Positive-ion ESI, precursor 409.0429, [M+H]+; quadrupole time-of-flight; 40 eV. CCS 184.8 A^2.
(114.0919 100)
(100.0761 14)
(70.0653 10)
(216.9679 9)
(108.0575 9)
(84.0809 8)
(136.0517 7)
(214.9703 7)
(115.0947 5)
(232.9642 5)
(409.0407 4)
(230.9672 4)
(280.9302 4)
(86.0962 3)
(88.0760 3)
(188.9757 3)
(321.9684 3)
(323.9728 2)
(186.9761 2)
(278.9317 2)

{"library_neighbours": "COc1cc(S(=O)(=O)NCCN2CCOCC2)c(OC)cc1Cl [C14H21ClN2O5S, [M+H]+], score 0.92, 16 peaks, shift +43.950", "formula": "C14H21BrN2O5S", "fragments": "114.0919 C6H12NO+; 108.0575 C7H8O+; 100.0761 C5H10NO+; 84.0809 C5H10N+; 70.0653 C4H8N+", "smiles": "COc1cc(S(=O)(=O)NCCN2CCOCC2)c(OC)cc1Br"}
